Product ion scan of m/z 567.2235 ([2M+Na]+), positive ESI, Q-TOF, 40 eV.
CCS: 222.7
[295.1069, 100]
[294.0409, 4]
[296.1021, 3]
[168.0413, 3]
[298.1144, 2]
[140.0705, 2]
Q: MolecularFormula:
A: C15H16N2O3
Q: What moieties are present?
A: benzene ring
Q: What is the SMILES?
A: c1cc(-c2noc(CC3CCCO3)n2)cc2c1OCC2
